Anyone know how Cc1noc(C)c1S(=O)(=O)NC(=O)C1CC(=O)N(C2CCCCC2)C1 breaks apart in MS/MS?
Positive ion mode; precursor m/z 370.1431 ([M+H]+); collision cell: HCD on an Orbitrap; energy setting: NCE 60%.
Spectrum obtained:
54.0337 = 86
55.0541 = 1000
56.0494 = 99
83.0854 = 365
84.0442 = 362
98.0599 = 277
111.0552 = 626
117.9956 = 404
160.0062 = 285
177.0329 = 175
178.0170 = 96
231.0438 = 71
